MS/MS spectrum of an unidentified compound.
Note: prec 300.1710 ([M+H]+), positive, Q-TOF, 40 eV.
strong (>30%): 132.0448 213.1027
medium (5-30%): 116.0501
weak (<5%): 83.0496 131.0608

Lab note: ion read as [M+H]+, so M = 300.1710 - 1.0073 = 299.1637 Da.
10 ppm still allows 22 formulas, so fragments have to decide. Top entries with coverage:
C8H23FN7O2P +0.8 ppm, 72%
C17H21N3O2 +1.2 ppm, 100%
C12H22ClN7 +4.0 ppm, 89%
C12H21F4N3O +5.5 ppm, 72%
C10H18FN9O +6.3 ppm, 100%
Result: C17H21N3O2 (+1.2 ppm, RDBE 9). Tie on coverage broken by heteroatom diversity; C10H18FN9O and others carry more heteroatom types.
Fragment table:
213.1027 C13H13N2O+, loss of morpholine (C4H9NO)
131.0608 C8H7N2+, loss of C9H15NO2
116.0501 C8H6N+, loss of C9H16N2O2
83.0496 C5H7O+, loss of C12H15N3O
Structural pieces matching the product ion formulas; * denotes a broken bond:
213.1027 *Cc1cccc(-c2noc(C(C)=CC)n2)c1
Taken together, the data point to CC=C(C)c1nc(-c2cccc(CN3CCOCC3)c2)no1 (C17H21N3O2).
